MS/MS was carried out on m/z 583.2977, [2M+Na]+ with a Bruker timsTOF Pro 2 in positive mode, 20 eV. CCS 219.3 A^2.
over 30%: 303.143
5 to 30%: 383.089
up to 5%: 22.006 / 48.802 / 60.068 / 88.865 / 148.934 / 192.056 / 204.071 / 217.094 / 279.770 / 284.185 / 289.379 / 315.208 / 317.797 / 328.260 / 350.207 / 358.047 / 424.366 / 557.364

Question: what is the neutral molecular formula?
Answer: C13H20N4O3
Question: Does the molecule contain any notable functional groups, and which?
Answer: amide, piperidine
Question: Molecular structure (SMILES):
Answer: C(=O)(C1CC1OCC)N1CCC(n2cn[nH]c2=O)CC1
